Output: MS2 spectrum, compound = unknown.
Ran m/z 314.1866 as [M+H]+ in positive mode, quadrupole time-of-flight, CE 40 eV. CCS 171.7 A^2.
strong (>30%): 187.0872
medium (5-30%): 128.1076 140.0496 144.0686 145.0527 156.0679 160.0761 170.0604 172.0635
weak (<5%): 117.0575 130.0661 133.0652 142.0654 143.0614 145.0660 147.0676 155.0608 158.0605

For [M+H]+ the neutral molecule weighs 314.1866 - 1.0073 = 313.1793.
26 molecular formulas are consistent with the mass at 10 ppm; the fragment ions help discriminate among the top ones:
C10H25ClFN7O 0.0 ppm, 54%
C9H25FN7O2P +0.6 ppm, 79%
C18H23N3O2 +0.9 ppm, 94%
C13H24ClN7 +3.7 ppm, 51%
C11H20FN9O +5.9 ppm, 37%
Best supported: C18H23N3O2, mass error +0.9 ppm, RDBE 9.
Assign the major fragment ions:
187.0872 C11H11N2O+, loss of C7H13NO
172.0635 C10H8N2O+, loss of C8H16NO
170.0604 C11H8NO+, loss of C7H16N2O
158.0605 C10H8NO+, loss of C8H16N2O
156.0679 C10H8N2+, loss of C8H16NO2
155.0608 C10H7N2+, loss of C8H17NO2
144.0686 C9H8N2+, loss of C9H16NO2
140.0496 C10H6N+, loss of C8H18N2O2
128.1076 C7H14NO+, loss of C11H10N2O
Possible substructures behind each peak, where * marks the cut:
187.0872 *Cc1c[nH]nc1-c1ccc(OC)cc1
172.0635 *c1c[nH]nc1-c1ccc(OC)cc1
156.0679 *Cc1c[nH]nc1-c1ccc(*)cc1
155.0608 *Cc1c[nH]nc1-c1ccc(*)cc1
The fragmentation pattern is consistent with COc1ccc(-c2n[nH]cc2CN2CCOC(C3CC3)C2)cc1, formula C18H23N3O2.
